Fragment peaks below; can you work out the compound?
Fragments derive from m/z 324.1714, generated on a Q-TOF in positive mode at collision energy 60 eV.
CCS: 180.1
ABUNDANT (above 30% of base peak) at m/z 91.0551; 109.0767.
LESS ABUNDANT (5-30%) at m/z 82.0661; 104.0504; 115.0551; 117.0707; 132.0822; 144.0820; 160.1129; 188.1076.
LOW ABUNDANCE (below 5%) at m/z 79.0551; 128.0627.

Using [M+H]+, the arithmetic 324.1714 - 1.0073 gives 323.1641 Da for M.
Mass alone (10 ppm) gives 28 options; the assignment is C19H21N3O2, error +2.3 ppm, RDBE 11.
Given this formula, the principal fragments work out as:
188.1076 C12H14NO+, loss of C7H8N2O
160.1129 C11H14N+, loss of C8H8N2O2
117.0707 C9H9+, loss of C10H13N3O2
109.0767 C6H9N2+, loss of C13H13NO2
104.0504 C7H6N+, loss of C12H16N2O2
91.0551 C7H7+, loss of C12H15N3O2; benzyl/tropylium
82.0661 C5H8N+, loss of C14H14N2O2
Rough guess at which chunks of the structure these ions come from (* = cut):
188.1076 *C(c1ccccc1)N1CCCCC1=O
109.0767 *Nc1ccncc1C
91.0551 *C(*)c1ccccc1
Annotation: Cc1cnccc1NC(=O)C(c1ccccc1)N1CCCCC1=O, C19H21N3O2
